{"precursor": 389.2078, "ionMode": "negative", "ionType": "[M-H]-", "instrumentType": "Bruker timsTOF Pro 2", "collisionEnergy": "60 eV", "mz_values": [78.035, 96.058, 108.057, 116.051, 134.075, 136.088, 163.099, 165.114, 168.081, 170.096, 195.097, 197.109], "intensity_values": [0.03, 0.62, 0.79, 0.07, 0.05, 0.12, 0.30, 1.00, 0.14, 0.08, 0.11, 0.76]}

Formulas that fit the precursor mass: C22H31FN2OS (+2.5 ppm), C22H26N6O (-4.4 ppm), C21H39ClS2 (-7.9 ppm), C14H32F2N4O4S (+9.8 ppm); 66 CHNOPSFCl formulas within 10 ppm
Elemental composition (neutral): C22H26N6O
Which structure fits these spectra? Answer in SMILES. C(=O)(c1nn(-c2ccccc2C)c2c1CCC2)N1CCCC(c2n[nH]c(C)n2)C1
